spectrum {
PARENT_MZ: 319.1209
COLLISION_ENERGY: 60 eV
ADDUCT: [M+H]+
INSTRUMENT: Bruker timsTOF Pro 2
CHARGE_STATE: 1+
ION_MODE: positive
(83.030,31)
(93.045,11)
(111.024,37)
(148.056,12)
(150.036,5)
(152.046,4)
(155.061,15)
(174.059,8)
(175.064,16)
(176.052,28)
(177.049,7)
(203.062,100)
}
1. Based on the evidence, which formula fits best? C15H15FN4O3
2. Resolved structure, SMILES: COC1CC(c2nc(C)no2)N(c2nc3cc(F)ccc3o2)C1
